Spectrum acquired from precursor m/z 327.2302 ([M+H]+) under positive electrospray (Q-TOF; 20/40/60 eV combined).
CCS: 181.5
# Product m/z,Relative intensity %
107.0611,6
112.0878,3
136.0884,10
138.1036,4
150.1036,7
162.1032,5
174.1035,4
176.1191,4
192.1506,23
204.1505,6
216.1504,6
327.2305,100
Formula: C18H26N6
Fragments: 216.1504 C13H18N3+; 204.1505 C12H18N3+; 192.1506 C11H18N3+; 174.1035 C10H12N3+; 162.1032 C9H12N3+; 150.1036 C8H12N3+; 136.0884 C7H10N3+; 107.0611 C6H7N2+
Smiles: Cc1cnc(C)c(N2CC(c3nc(C(C)C)n[nH]3)C(C3CC3)C2)n1
